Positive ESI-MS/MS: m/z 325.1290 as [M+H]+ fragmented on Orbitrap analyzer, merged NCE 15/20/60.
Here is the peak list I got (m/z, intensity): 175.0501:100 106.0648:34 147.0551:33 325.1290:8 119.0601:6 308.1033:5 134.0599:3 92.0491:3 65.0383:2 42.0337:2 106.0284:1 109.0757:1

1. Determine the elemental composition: C17H16N4O3
2. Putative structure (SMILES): Cn1cc(C(=O)NCc2ccc(C(N)=O)cc2)c(-c2ccoc2)n1
3. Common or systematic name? N-[(4-carbamoylphenyl)methyl]-3-(furan-3-yl)-1-methyl-1H-pyrazole-4-carboxamide
